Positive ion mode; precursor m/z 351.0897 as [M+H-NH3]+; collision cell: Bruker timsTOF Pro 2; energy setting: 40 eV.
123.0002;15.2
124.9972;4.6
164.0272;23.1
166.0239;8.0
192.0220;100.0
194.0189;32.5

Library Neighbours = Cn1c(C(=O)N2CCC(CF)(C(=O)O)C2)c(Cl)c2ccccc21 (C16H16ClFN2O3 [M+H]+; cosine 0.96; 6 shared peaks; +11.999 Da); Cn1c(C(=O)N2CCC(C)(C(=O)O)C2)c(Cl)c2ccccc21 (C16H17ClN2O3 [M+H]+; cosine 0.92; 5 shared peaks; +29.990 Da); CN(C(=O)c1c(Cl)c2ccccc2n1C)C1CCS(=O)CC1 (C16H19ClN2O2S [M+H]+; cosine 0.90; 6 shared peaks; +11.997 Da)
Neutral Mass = 367.1088
Formula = C20H18ClN3O2
Smiles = Cn1c(C(=O)N2Cc3ccccc3CC2C(N)=O)c(Cl)c2ccccc21
Name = (3S)-2-(3-chloro-1-methyl-1H-indole-2-carbonyl)-1,2,3,4-tetrahydroisoquinoline-3-carboxamide
